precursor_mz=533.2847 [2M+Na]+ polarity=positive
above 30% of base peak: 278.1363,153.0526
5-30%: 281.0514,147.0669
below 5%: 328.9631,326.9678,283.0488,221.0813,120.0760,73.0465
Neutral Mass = 255.1471
Formula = C13H21NO4
Precursor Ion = C26H42N2NaO8+
Smiles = C1CC(C)C(C(=O)O)N(C(=O)C2CCCOC2)C1
Instrument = Bruker timsTOF Pro 2
Collision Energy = 40 eV
Ccs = 218.4
